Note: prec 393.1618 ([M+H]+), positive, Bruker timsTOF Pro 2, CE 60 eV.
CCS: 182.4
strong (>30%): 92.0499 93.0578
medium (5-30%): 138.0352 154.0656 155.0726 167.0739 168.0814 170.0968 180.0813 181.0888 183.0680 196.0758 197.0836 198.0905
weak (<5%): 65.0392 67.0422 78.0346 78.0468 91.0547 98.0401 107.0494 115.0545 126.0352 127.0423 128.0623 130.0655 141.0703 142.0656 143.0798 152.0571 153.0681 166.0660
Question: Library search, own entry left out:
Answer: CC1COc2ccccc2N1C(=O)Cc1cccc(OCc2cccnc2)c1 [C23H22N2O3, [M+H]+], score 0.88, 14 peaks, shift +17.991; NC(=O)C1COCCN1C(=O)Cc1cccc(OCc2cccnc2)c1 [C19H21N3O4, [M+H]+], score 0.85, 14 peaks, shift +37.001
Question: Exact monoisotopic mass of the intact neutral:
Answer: 392.1536
Question: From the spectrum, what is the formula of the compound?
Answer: C23H21FN2O3
Question: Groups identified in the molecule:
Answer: amide, benzene ring, pyridine, aryl fluoride
Question: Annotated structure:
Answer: CC1CN(C(=O)Cc2cccc(OCc3cccnc3)c2)c2ccc(F)cc2O1
Question: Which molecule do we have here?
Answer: 1-(7-fluoro-2-methyl-3,4-dihydro-2H-1,4-benzoxazin-4-yl)-2-{3-[(pyridin-3-yl)methoxy]phenyl}ethan-1-one
